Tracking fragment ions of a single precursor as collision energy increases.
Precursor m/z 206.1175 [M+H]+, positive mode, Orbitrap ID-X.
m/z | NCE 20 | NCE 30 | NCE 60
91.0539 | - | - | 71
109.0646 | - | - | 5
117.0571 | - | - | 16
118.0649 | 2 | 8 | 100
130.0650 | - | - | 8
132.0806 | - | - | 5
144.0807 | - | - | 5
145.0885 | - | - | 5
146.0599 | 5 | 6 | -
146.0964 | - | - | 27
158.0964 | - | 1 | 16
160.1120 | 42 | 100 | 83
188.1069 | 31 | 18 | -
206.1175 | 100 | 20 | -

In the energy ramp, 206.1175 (C12H16NO2+) starts as the base peak and 118.0649 (C8H8N+) ends as it.
FRAGMENTS: 188.1069 C12H14NO+, 160.1120 C11H14N+, 158.0964 C11H12N+, 146.0964 C10H12N+, 118.0649 C8H8N+, 117.0571 C8H7N+, 91.0539 C7H7+
FORMULA: C12H15NO2
SMILES: OC(=O)Cc1ccccc1N1CCCC1
